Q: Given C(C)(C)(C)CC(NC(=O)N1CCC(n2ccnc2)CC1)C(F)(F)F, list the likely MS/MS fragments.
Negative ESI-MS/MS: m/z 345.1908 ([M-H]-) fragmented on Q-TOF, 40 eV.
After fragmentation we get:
<pre>
67.030=46
68.996=100
174.074=59
275.189=31
</pre>
Collision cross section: 180.8
